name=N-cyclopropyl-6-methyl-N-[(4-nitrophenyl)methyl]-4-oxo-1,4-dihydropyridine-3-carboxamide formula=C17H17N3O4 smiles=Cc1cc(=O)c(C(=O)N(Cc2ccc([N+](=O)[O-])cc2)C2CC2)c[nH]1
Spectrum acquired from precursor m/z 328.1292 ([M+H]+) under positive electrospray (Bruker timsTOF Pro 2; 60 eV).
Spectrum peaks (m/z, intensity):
+++ >30%: 80.051 [C5H6N+],92.051 [C6H6N+],108.045 [C6H6NO+],136.040 [C7H6NO2+]
++ 5-30%: 78.048 [C6H6+],106.043,135.056 [C7H7N2O+]
+ <5%: 70.031,95.013,132.081
CCS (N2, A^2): 182.1
